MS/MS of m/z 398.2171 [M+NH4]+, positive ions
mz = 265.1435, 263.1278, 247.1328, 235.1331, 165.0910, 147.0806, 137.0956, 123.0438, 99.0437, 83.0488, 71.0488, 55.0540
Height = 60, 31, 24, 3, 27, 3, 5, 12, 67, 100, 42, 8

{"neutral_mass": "380.1835", "candidate_formulas": "C20H28O7 (-0.6 ppm), C15H29ClN4O5 (+1.6 ppm), C21H32O2S2 (-2.9 ppm), C13H25F5N4O3 (-3.7 ppm), C13H26ClFN8O2 (-4.9 ppm); 36 CHNOPSFCl formulas within 5 ppm", "formula": "C20H28O7", "class": "Lipids and lipid-like molecules > Prenol lipids > Monoterpenoids", "smiles": "CC=C(C)C(=O)OC1C=C(CO)C(=O)C(OC(=O)C(C)=CCO)C1C(C)C", "instrument": "Orbitrap ID-X", "collision_energy": "NCE 20"}
